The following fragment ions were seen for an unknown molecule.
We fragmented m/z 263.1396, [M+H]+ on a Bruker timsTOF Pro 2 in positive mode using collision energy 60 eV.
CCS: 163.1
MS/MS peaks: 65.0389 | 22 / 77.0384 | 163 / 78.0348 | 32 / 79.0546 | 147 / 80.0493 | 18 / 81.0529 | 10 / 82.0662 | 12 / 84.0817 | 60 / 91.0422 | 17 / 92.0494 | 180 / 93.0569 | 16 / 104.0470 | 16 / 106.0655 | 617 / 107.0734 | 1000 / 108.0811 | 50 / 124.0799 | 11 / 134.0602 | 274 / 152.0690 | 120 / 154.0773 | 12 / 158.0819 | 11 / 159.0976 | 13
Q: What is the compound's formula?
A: C14H18N2O3
Q: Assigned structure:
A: Cc1ccc(CC(=O)N2CCCCC2C(=O)O)cn1
